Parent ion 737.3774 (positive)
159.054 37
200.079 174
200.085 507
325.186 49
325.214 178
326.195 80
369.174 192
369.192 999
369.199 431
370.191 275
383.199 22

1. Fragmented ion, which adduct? [2M+H]+
2. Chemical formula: C20H24N4O3
3. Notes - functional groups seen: carboxylic acid; amide; benzene ring; pyrrolidine
4. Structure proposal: Cc1nc(C)n(-c2ccc(C(=O)N3C(C(=O)O)CC4CCCCC43)cc2)n1
5. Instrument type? Bruker timsTOF Pro 2
6. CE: 60 eV
7. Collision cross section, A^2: 278.0
